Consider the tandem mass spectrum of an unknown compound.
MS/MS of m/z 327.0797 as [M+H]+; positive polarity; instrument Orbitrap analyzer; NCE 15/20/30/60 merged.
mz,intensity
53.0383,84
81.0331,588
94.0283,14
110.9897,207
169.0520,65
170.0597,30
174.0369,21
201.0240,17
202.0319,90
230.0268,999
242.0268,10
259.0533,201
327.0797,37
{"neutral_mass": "326.0725", "precursor_ion": "C17H15N2O3S+", "fragments": "230.0268 C12H8NO2S+, 110.9897 C5H3OS+, 81.0331 C5H5O+", "formula": "C17H14N2O3S", "rdbe": "12", "groups": "amide; benzene ring; furan; thiophene", "smiles": "O=C(NCc1ccco1)c1cccc(NC(=O)c2cccs2)c1"}
